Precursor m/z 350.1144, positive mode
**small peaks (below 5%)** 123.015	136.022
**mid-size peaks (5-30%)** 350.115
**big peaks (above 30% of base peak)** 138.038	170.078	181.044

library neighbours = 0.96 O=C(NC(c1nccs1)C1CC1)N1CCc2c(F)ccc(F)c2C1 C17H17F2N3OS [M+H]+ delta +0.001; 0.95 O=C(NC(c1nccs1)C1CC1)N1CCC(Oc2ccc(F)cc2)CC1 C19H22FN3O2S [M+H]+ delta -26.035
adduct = [M+H]+
neutral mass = 349.1060
candidate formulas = C10H17FN7O4P (+2.2 ppm), C17H17F2N3OS (+3.1 ppm), C24H15NO2 (-9.0 ppm), C8H16F4N7O2P (+9.2 ppm), C16H17ClFN5O (-9.9 ppm); 89 CHNOPSFCl formulas within 10 ppm
formula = C17H17F2N3OS
fragments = 181.044 C8H9N2OS+, 170.078 C9H10F2N+, 138.038 C7H8NS+
smiles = O=C(NC(c1nccs1)C1CC1)N1CCc2c(F)cc(F)cc2C1
instrument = Bruker timsTOF Pro 2
collision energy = 20 eV
ccs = 180.7
